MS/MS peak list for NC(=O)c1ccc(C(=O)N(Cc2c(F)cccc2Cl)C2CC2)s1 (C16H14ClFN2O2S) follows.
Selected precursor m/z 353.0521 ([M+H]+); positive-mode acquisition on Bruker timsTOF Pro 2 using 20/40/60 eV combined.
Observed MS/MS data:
270.015 : 0.04 "C12H10ClFNOS+", 252.989 : 0.04 "C12H7ClFOS+", 176.082 : 0.11, 153.996 : 1.00 "C6H4NO2S+"
148.051 : 0.06, 143.006 : 0.42 "C7H5ClF+", 110.990 : 0.46 "C5H3OS+", 82.995 : 0.05 "C4H3S+"
Ion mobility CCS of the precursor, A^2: 174.3
